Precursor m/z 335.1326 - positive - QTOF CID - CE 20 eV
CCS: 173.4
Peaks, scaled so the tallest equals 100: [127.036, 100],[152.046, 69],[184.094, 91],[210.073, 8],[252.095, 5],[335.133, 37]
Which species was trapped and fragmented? [M+H]+. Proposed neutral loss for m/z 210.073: C5H7N3O. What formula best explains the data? C16H16F2N4O2. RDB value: 10. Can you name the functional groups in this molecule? urea; benzene ring; aryl fluoride. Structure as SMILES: Cn1ccnc(NC(=O)N(Cc2c(F)cccc2F)C2CC2)c1=O.
